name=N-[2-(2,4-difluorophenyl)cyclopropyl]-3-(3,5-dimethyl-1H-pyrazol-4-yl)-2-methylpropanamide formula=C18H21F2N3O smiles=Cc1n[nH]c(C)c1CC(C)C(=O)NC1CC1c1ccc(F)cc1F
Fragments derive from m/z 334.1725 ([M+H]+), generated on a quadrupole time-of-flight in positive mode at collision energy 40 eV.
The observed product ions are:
109.077 ... 100 [C6H9N2+] / 127.036 ... 2 [C7H5F2+] / 133.046 ... 3 / 137.108 ... 7 [C8H13N2+] / 153.052 ... 8 [C9H7F2+] / 165.104 ... 3 [C9H13N2O+] / 170.078 ... 3 [C9H10F2N+]
